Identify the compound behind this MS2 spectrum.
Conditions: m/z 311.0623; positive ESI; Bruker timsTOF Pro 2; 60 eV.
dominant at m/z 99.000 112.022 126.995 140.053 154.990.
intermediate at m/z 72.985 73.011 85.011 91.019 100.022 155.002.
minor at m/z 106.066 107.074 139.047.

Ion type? [M+H]+
Deduce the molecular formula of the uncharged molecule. C14H15ClN2O2S
Which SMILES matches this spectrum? c1cc(C(=O)NC(CC)c2ncc(C)s2)cc(Cl)c1O
